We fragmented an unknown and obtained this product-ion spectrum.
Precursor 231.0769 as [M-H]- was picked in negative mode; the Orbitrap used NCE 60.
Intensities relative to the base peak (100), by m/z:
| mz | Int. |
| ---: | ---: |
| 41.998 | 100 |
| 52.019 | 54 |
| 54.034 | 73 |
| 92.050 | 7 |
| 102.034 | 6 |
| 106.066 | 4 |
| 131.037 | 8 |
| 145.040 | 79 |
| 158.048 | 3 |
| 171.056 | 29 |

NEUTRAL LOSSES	C2H4O2 (acetic acid) to 171.056
FORMULA	C12H12N2O3
SMILES	Cn1c(CCC(=O)O)nc(=O)c2ccccc21
